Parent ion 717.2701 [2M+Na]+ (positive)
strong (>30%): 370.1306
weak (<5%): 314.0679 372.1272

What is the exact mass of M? 347.1401. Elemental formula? C18H22ClN3O2. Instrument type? Bruker timsTOF Pro 2. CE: 60 eV. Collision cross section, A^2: 276.2.
